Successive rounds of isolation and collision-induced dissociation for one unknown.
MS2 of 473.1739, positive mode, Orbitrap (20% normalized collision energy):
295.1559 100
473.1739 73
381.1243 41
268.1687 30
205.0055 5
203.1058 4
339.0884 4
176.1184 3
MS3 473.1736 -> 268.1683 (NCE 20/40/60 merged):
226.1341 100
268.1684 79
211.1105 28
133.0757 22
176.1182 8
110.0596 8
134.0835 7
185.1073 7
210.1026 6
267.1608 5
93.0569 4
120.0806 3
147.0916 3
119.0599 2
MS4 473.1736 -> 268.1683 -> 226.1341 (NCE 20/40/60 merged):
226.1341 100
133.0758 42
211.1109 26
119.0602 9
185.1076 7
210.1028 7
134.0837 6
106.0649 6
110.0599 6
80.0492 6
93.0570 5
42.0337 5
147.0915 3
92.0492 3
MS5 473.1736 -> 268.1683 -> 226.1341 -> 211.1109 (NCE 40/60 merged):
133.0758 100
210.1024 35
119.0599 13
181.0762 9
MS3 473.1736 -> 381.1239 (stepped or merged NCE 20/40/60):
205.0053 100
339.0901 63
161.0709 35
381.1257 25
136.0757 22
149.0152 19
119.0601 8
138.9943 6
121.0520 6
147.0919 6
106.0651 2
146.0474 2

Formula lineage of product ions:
C27H26ClN4O2+ -(C11H6ClO2)-> C16H20N4+ -(C2H4N)-> C14H16N3+ -(CH3)-> C13H13N3+
C27H26ClN4O2+ -(C6H6N)-> C21H20ClN3O2+
{"adduct": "[M+H]+", "formula": "C27H25ClN4O2", "class": "Anilides", "smiles": "C1CNCCN1c1ccc(N(Cc2ccccn2)C(=O)c2ccc(-c3ccc(Cl)cc3)o2)cc1", "name": "MK2-IN-1"}
